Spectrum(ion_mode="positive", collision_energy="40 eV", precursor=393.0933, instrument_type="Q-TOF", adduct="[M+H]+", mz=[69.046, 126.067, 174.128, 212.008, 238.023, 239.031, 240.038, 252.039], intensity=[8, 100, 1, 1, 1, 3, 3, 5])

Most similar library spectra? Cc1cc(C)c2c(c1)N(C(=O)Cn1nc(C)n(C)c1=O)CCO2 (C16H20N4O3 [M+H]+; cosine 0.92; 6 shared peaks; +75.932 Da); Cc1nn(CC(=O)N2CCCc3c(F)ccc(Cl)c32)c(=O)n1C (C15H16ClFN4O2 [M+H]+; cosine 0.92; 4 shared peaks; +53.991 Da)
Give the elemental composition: C17H21BrN4O2
Which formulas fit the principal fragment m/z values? 252.039 C12H15BrN+; 239.031 C11H14BrN+; 126.067 C5H8N3O+
Functional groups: amide; benzene ring; aryl bromide
Predicted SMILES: C1CCN(C(=O)Cn2nc(C)n(C)c2=O)c2c(CC)cc(Br)cc21
